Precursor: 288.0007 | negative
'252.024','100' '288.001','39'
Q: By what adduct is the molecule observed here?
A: [M-H]-
Q: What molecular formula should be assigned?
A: C13H8ClN3OS
Q: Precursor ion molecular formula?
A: C13H7ClN3OS-
Q: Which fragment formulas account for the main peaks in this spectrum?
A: 252.024 C13H6N3OS-
Q: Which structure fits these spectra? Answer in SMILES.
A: O=c1[nH]c(C=Cc2ccc(Cl)s2)nc2cnccc12
Q: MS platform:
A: Bruker timsTOF Pro 2
Q: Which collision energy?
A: 20 eV
Q: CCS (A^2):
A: 164.7
